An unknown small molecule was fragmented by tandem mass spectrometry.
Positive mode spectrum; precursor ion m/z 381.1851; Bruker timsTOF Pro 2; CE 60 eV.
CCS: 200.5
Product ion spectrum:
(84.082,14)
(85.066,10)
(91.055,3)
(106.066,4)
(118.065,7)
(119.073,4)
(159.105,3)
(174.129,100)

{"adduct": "[M+H]+", "formula": "C19H28N2O4S", "smiles": "COC1CC(N(C)C(=O)Cc2ccc(S(=O)(=O)N3CCCCC3)cc2)C1"}
